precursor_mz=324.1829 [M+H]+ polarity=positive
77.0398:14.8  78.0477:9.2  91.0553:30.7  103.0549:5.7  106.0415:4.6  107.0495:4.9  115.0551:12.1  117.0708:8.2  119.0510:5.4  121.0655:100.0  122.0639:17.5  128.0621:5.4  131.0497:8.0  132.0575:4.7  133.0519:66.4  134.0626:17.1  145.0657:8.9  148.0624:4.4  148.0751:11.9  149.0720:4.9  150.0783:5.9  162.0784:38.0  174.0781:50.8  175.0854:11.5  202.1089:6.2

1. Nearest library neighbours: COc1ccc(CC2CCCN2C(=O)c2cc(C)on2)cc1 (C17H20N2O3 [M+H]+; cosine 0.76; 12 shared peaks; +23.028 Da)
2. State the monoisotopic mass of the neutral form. 323.1746
3. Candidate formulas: C10H23ClFN9 (+2.2 ppm), C18H21N5O (+3.1 ppm), C13H27FN3O3P (-5.5 ppm), C16H31Cl2NO (-8.2 ppm); 21 CHNOPSFCl formulas within 10 ppm
4. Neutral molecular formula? C18H21N5O
5. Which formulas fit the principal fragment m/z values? 174.0781 C8H8N5+, 162.0784 C7H8N5+, 133.0519 C6H5N4+, 121.0655 C8H9O+, 91.0553 C7H7+
6. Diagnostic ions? 121.0655 = methoxybenzyl; 91.0553 = benzyl/tropylium; 77.0398 = phenyl
7. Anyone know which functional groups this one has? methoxy; benzene ring; pyrrolidine; pyrazole; pyrimidine
8. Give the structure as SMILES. COc1ccc(CC2CCCN2c2ncnc3c2cnn3C)cc1
9. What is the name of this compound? 2-[(4-methoxyphenyl)methyl]-1-{1-methyl-1H-pyrazolo[3,4-d]pyrimidin-4-yl}pyrrolidine
10. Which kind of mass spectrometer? Bruker timsTOF Pro 2
11. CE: 60 eV
